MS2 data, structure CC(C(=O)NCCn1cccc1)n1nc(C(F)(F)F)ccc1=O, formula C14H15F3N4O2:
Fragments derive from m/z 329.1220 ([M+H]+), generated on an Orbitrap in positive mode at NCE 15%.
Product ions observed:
strong (>30%): 219.038
medium (5-30%): 191.043 311.112 329.122
weak (<5%): 111.091 165.027 262.080
